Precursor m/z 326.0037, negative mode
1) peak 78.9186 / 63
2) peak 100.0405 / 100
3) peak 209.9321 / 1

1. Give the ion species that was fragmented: [M-H]-
2. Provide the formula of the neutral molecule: C13H14BrNO4
3. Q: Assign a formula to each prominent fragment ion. 100.0405 C4H6NO2-, 78.9186 Br-
4. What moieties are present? carboxylic acid, amide, methoxy, benzene ring, aryl bromide
5. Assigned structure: COc1ccc(Br)c(CC(=O)NC2(C(=O)O)CC2)c1
6. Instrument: Bruker timsTOF Pro 2
7. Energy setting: 60 eV
8. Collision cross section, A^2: 165.1
